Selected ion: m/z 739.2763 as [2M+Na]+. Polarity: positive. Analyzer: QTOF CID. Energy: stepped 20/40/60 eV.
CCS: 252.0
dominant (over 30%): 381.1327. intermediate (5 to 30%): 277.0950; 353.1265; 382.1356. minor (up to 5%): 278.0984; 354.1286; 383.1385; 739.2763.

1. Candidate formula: C21H18N4O2
2. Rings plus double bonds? 15
3. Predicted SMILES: O=C(CCn1nnc2ccccc2c1=O)NCc1ccc2ccccc2c1
4. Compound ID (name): N-[(naphthalen-2-yl)methyl]-3-(4-oxo-3,4-dihydro-1,2,3-benzotriazin-3-yl)propanamide
